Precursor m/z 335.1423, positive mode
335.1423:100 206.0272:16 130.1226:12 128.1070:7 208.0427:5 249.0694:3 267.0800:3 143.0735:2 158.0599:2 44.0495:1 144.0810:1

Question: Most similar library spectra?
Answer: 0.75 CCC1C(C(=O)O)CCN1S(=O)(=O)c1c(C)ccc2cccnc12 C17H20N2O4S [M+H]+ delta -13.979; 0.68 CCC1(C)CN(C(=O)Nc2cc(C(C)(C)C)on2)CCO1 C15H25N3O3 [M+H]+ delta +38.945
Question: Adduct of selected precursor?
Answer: [M+H]+
Question: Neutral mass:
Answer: 334.1351
Question: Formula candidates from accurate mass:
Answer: C17H22N2O3S (-0.3 ppm), C15H24F2N2S2 (+0.4 ppm), C20H18F4 (+1.7 ppm), C13H26F3O2PS (+2.1 ppm), C11H25Cl2FN4O2 (+3.5 ppm); 33 CHNOPSFCl formulas within 5 ppm
Question: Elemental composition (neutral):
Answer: C17H22N2O3S
Question: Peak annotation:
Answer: 206.0272 C10H8NO2S+, 130.1226 C7H16NO+, 128.1070 C7H14NO+
Question: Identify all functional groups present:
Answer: sulfonamide; benzene ring; pyridine; morpholine
Question: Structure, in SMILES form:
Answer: CCC1(C)COCCN1S(=O)(=O)c1c(C)ccc2ncccc12
Question: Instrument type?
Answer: Orbitrap ID-X
Question: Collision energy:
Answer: NCE 20
